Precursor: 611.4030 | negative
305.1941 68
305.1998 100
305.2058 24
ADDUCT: [2M-H]-
FORMULA: C16H26N4O2
FRAGMENTS: 305.1998 C16H25N4O2-
INSTRUMENT: Bruker timsTOF Pro 2
COLLISION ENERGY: 20 eV
CCS: 259.3
